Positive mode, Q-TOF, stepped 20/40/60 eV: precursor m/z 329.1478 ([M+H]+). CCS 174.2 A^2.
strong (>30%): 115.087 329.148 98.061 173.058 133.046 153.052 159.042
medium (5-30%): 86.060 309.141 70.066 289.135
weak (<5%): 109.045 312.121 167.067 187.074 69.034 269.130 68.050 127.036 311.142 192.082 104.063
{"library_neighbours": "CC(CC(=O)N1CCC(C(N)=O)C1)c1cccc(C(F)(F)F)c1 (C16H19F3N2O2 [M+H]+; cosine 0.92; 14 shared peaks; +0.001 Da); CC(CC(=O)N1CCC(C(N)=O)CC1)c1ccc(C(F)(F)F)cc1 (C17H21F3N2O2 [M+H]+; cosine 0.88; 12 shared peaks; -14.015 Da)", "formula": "C16H19F3N2O2", "precursor_ion": "C16H20F3N2O2+", "fragments": "173.058 C9H8F3+; 159.042 C8H6F3+; 115.087 C5H11N2O+; 98.061 C5H8NO+; 86.060 C4H8NO+", "diagnostic_ions": "70.066 = pyrrolinium (proline/pyrrolidine immonium)", "groups": "amide, benzene ring, pyrrolidine, trifluoromethyl", "smiles": "CC(CC(=O)N1CCC(C(N)=O)C1)c1ccc(C(F)(F)F)cc1"}
